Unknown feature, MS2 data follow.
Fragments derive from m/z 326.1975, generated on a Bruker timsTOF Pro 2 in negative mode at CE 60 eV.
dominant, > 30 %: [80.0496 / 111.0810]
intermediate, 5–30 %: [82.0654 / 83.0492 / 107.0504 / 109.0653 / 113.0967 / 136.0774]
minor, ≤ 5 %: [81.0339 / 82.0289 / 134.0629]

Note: [M-H]- assumed; M = 326.1975 + 1.0073 = 327.2048 Da.
19 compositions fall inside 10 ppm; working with C17H29NO5 (+0.6 ppm; RDBE 4).
Observed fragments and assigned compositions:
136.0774 C8H10NO-, loss of C9H18O4
113.0967 C7H13O-, loss of C10H15NO4
111.0810 C7H11O-, loss of C10H17NO4
109.0653 C7H9O-, loss of C10H19NO4
107.0504 C7H7O-, loss of C10H21NO4
83.0492 C5H7O-, loss of C12H21NO4
82.0654 C5H8N-, loss of C12H20O5
81.0339 C5H5O-, loss of C12H23NO4
80.0496 C5H6N-, loss of C12H22O5
Matched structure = 1-[2-(cycloheptyloxy)propanoyl]-3-(methoxymethyl)pyrrolidine-3-carboxylic acid, C17H29NO5, COCC1(C(=O)O)CCN(C(=O)C(C)OC2CCCCCC2)C1
